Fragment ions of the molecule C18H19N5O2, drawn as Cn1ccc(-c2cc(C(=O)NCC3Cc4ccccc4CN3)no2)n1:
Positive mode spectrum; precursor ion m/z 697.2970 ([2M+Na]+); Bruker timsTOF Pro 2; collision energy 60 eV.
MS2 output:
105.070,0.05 [C8H9+]
146.096,0.04 [C10H12N+]
172.049,0.10 [C7H7N3NaO+]
360.143,1.00 [C18H19N5NaO2+]
